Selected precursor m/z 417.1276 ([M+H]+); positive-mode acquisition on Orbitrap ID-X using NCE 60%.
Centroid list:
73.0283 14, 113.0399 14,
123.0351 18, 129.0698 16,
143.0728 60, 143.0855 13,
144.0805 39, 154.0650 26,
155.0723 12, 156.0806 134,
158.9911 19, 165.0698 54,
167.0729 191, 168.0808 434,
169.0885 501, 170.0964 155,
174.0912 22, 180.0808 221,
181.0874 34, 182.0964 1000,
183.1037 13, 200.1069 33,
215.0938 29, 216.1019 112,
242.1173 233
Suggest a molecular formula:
C21H21FN2O4S
Annotation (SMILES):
O=C(O)CCn1c2c(c3ccccc31)CC(NS(=O)(=O)c1ccc(F)cc1)CC2
What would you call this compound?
Ramatroban
